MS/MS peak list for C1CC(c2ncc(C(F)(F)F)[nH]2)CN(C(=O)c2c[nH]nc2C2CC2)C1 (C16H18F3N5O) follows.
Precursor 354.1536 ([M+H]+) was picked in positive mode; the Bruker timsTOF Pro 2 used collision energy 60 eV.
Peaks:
191.080 100; 80.050 65; 107.061 59; 171.073 43; 149.033 25; 135.056 16; 163.048 7; 220.106 7; 143.042 3; 108.045 3; 90.034 2; 92.037 2
CCS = 177.1
